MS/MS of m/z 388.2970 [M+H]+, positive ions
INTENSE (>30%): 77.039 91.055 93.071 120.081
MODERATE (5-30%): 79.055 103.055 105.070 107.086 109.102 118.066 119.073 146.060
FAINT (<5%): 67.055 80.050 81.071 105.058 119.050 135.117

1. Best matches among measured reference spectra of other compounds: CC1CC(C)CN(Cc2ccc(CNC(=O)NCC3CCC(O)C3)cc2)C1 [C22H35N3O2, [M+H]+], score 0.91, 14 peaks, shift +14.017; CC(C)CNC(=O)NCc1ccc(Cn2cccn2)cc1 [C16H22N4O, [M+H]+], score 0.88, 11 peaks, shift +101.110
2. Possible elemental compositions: C21H42NO3P (-1.3 ppm), C22H42ClNO2 (-1.8 ppm), C23H37N3O2 (+3.0 ppm), C13H35F2N9O2 (+4.0 ppm); 16 CHNOPSFCl formulas within 10 ppm
3. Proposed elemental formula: C23H37N3O2
4. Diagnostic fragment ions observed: 91.055 = benzyl/tropylium, 77.039 = phenyl
5. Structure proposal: CCN(CC)Cc1ccc(CNC(=O)NC2CCC3(CCOCC3)CC2)cc1
6. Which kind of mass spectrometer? Bruker timsTOF Pro 2
7. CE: 60 eV
8. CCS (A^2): 214.8
